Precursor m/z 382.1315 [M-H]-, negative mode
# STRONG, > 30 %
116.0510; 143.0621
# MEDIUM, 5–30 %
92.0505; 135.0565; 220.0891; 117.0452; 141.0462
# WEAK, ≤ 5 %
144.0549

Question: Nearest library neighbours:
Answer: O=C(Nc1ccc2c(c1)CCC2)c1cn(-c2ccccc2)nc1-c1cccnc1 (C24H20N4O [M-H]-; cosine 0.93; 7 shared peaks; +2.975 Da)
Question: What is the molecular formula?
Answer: C22H17N5O2
Question: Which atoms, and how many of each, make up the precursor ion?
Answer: C22H16N5O2-
Question: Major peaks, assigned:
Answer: 143.0621 C9H7N2-, 135.0565 C7H7N2O-, 92.0505 C6H6N-
Question: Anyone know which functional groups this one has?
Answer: amide; benzene ring; pyridine; pyrazole
Question: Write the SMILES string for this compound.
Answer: n1cccc(-c2nn(-c3ccccc3)cc2C(=O)Nc2ccc(C(N)=O)cc2)c1
Question: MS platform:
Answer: Bruker timsTOF Pro 2
Question: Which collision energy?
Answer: 60 eV
Question: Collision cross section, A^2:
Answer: 202.3
